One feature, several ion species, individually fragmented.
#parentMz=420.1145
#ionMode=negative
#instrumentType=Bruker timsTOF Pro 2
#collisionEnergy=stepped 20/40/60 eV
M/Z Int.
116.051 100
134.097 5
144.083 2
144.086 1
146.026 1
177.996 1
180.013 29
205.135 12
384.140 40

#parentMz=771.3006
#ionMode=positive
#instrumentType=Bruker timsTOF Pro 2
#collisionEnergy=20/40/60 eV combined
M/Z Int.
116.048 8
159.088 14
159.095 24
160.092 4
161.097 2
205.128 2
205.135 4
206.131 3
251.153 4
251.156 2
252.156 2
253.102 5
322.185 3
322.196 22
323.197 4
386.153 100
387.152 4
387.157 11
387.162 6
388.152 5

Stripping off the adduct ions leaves 385.1451 from 420.1145 as [M+Cl]-, 385.1467 from 771.3006 as [2M+H]+.
formula	C20H23N3O3S
fragments	from the [M+Cl]- precursor, 384.140 C20H22N3O3S-, 205.135 C12H17N2O-, 180.013 C8H6NO2S-, 134.097 C9H12N-, 116.051 C8H6N-
smiles	Cc1cc(C)c(NC(=O)CN(C)S(=O)(=O)Cc2ccc(C#N)cc2)c(C)c1
